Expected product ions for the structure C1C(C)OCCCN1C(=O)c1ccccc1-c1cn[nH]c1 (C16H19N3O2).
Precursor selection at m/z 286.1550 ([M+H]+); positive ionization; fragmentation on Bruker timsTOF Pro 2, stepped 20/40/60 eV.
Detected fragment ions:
89.039|16 = C7H5+, 115.055|3, 116.050|29 = C8H6N+, 126.035|2 = C9H4N+, 142.053|3 = C9H6N2+, 143.061|7 = C9H7N2+, 144.045|2 = C9H6NO+, 153.045|34 = C10H5N2+, 171.056|100 = C10H7N2O+, 286.155|7 = C16H20N3O2+
Collision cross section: 163.6
